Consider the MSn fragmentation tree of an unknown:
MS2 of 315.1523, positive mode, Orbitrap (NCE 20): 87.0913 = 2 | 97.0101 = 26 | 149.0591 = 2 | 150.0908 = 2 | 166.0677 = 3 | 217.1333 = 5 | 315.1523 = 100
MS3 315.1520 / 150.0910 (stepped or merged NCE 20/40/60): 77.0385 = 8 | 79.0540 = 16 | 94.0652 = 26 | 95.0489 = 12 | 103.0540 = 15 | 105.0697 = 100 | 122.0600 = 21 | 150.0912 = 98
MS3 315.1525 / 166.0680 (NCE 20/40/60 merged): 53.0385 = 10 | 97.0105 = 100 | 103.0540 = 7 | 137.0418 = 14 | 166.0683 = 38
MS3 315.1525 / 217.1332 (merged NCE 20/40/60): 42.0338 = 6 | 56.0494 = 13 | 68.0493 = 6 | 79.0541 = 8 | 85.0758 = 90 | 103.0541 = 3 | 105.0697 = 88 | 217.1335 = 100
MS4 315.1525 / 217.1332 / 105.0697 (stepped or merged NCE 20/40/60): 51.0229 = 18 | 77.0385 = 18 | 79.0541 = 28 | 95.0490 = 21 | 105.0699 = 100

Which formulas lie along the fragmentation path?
C18H23N2OS+, minus C9H11NS gives C9H12NO+
C18H23N2OS+, minus C9H11NO gives C9H12NS+
C18H23N2OS+, minus C5H6S gives C13H17N2O+, minus C5H8N2O gives C8H9+
- Precursor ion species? [M+H]+
- Give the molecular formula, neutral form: C18H22N2OS
- Annotation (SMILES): Cc1cccc(CC(=O)NC2CCN(Cc3ccsc3)C2)c1
- Name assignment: 2-(3-methylphenyl)-N-{1-[(thiophen-3-yl)methyl]pyrrolidin-3-yl}acetamide
